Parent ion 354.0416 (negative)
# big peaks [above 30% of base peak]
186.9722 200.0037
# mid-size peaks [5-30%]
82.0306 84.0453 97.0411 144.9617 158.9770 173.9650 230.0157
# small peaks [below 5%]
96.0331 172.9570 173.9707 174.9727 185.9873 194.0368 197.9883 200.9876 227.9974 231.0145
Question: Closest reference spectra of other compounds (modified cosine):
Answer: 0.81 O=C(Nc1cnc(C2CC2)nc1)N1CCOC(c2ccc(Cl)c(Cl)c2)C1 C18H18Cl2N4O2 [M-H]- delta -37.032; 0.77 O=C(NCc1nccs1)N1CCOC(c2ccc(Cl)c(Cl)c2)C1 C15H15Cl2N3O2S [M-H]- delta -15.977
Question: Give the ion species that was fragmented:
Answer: [M-H]-
Question: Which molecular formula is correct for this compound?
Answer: C15H15Cl2N3O3
Question: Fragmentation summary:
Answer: 230.0157 C10H10Cl2NO-, 200.0037 C9H8Cl2N-, 186.9722 C8H5Cl2O-, 144.9617 C6H3Cl2-, 97.0411 C4H5N2O-
Question: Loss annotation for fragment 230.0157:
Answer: C5H4N2O2
Question: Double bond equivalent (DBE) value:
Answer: 9
Question: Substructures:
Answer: urea, benzene ring, morpholine, aryl chloride
Question: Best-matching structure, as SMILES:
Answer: c1cc(C2CN(C(=O)Nc3cc(C)on3)CCO2)cc(Cl)c1Cl
Question: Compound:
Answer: 2-(3,4-dichlorophenyl)-N-(5-methyl-1,2-oxazol-3-yl)morpholine-4-carboxamide
Question: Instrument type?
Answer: Bruker timsTOF Pro 2
Question: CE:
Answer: 40 eV
Question: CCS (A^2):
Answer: 186.8
